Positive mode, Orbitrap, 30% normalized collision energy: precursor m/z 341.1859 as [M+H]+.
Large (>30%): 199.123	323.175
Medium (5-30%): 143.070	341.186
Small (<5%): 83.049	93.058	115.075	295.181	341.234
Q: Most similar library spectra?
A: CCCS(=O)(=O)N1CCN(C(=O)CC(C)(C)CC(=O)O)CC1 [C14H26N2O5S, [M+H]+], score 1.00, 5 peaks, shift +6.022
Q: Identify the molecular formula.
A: C20H24N2O3
Q: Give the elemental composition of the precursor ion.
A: C20H25N2O3+
Q: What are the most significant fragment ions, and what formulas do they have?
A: 323.175 C20H23N2O2+, 199.123 C13H15N2+, 143.070 C7H11O3+, 115.075 C6H11O2+
Q: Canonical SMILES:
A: c1cnccc1CCc1cccc(NC(=O)CC(C)(C)CC(=O)O)c1
